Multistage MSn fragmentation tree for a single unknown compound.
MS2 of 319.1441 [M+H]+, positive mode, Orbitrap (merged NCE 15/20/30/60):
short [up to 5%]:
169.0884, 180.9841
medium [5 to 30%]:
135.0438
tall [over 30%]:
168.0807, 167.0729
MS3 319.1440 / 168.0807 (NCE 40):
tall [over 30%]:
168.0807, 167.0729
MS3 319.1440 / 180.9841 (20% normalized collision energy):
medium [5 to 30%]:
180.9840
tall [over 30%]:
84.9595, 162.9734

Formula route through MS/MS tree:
C20H19N2O2+, minus C8H9NO2 gives C12H10N+
formula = C20H18N2O2
smiles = COc1ccc(C(=O)NN(c2ccccc2)c2ccccc2)cc1
